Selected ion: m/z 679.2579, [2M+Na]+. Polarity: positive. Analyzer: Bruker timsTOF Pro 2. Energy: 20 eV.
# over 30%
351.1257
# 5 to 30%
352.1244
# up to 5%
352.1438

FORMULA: C17H20N4OS
FRAGMENTS: 351.1257 C17H20N4NaOS+
